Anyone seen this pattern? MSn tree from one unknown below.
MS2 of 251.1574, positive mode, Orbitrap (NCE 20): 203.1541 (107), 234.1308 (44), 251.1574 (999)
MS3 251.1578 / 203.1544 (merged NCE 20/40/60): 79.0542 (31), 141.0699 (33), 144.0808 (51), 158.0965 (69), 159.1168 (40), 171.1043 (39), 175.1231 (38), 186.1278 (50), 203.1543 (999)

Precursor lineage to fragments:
C14H23N2S+, minus CH4S gives C13H19N2+
Which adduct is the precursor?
[M+H]+
Determine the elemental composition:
C14H22N2S
Structure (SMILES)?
CSC1=NC2(CCCCC2)C2=C(CCCC2)N1
